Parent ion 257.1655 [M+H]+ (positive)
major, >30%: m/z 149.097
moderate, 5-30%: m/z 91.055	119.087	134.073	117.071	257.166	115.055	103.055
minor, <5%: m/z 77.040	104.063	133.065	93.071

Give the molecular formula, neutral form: C16H20N2O. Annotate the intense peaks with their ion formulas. 149.097 C10H13O+, 134.073 C9H10O+, 119.087 C9H11+, 117.071 C9H9+, 91.055 C7H7+. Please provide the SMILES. COc1ccc(C)cc1CCNCc1ccncc1. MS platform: Bruker timsTOF Pro 2. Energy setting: stepped 20/40/60 eV. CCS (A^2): 162.9.
